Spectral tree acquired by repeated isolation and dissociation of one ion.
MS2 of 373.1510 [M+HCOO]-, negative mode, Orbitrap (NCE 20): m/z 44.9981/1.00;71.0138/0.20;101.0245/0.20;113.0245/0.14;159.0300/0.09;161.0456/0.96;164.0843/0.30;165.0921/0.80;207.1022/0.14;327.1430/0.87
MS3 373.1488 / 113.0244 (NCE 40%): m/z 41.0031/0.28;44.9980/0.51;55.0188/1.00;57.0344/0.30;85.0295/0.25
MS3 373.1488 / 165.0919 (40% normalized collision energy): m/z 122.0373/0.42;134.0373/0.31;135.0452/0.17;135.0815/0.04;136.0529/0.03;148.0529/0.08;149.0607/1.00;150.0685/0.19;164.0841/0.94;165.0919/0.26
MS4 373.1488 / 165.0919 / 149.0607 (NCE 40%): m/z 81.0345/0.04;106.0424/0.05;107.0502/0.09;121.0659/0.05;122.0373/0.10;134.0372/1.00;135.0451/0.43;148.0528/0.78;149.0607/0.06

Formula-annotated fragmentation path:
C17H25O9-, minus C12H20O6 gives C5H5O3-
C17H25O9-, minus C7H12O7 gives C10H13O2-, minus CH4 gives C9H9O2-
{"formula": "C16H24O7", "name": "Zataroside B", "smiles": "C(C)(C)c1cc(OC2OC(CO)C(O)C(O)C2O)c(C)cc1O", "main_family": "Lamiaceae"}
